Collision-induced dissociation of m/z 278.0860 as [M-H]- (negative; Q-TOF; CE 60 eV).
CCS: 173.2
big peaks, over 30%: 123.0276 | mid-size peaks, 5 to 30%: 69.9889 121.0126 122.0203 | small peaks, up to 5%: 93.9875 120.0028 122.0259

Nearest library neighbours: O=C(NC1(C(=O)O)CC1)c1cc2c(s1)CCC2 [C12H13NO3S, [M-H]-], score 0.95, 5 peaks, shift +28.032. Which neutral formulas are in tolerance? C14H17NO3S (+1.3 ppm), C11H18FNO4S (-2.8 ppm), C6H13F4N5O3 (-7.8 ppm), C6H16ClF2N5O3 (+8.3 ppm), C14H14FNO4 (+9.3 ppm); 24 CHNOPSFCl formulas within 10 ppm. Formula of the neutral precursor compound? C14H17NO3S. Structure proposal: O=C(NC1CCCC1C(=O)O)c1cc2c(s1)CCC2. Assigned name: rac-(1R,2S)-2-{4H,5H,6H-cyclopenta[b]thiophene-2-amido}cyclopentane-1-carboxylic acid.
